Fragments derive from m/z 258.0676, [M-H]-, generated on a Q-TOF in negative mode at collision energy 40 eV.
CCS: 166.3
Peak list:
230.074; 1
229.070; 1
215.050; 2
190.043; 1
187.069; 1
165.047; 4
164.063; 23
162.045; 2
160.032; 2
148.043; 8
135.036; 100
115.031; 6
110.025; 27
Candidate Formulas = C9H19Cl2NO3 (+2.6 ppm), C13H10FN3O2 (-3.2 ppm), C6H15FN3O5P (+5.9 ppm); 24 CHNOPSFCl formulas within 10 ppm
Formula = C13H10FN3O2
Fragments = 164.063 C8H7FN3-, 148.043 C8H5FN2-, 135.036 C7H4FN2-, 115.031 C7H3N2-, 110.025 C5H4NO2-
Groups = amide, benzene ring, furan, imidazole, aryl fluoride
Smiles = O=C(NCc1nc2cc(F)ccc2[nH]1)c1ccoc1
